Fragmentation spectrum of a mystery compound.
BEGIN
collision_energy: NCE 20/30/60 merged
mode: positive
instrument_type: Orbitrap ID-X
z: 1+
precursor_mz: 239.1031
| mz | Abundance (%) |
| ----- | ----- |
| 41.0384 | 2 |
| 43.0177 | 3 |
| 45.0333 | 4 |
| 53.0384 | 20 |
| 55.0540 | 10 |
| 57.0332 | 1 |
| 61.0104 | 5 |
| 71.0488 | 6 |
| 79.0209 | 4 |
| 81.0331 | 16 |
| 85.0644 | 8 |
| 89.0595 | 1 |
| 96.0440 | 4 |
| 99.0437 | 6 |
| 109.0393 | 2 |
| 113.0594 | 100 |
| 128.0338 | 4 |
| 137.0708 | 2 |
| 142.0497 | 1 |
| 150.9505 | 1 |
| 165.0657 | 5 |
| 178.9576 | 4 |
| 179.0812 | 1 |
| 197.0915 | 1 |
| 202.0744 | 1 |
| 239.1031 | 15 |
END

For [M+H-H2O]+ the neutral molecule weighs 239.1031 + 17.0033 = 256.1064.
Against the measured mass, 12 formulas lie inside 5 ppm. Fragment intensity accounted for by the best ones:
C11H16N2O5 +1.8 ppm, 93%
C8H17FN2O6 -2.6 ppm, 76%
C9H18F2N2O2S +2.7 ppm, 42%
C9H21O6P -4.6 ppm, 76%
m/z 165.0657: C8H9N2O2+ (C11H16N2O5); unassigned (C9H21O6P).
Best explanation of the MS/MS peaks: C11H16N2O5 (+1.8 ppm, RDBE 5).
Taking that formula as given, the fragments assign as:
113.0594 C6H9O2+, loss of C5H6N2O2
99.0437 C5H7O2+, loss of C6H8N2O2
85.0644 C5H9O+, loss of C6H6N2O3
81.0331 C5H5O+, loss of C6H10N2O3
71.0488 C4H7O+, loss of C7H8N2O3
55.0540 C4H7+, loss of C7H8N2O4
53.0384 C4H5+, loss of C7H10N2O4
Interpreted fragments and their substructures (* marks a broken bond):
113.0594 *C(=O)CC(*)(C)COC
99.0437 *CC(*)(C)CC(=O)O
85.0644 *CC(*)(C)COC
71.0488 *C(*)(C)COC
So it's COCC(C)(CC(=O)O)NC(=O)c1cc(C)on1, which fits C11H16N2O5.
